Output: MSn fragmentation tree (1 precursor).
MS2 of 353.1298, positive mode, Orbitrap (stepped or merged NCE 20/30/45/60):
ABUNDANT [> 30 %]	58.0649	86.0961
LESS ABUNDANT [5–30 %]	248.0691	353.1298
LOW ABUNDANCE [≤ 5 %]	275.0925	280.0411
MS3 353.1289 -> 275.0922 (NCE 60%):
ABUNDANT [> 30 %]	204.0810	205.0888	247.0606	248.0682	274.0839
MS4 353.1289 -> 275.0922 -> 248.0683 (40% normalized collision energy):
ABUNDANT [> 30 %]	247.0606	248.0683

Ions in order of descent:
C18H20F3N2S+ -(C2H8NS)-> C16H12F3N+ -(C2H3)-> C14H9F3N+
- Which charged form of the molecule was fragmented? [M+H]+
- Empirical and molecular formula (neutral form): C18H19F3N2S
- Which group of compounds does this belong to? Organoheterocyclic compounds > Benzothiazines > Phenothiazines
- Tentative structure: CN(C)CCCN1c2ccccc2Sc2ccc(C(F)(F)F)cc21
- Library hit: triflupromazine
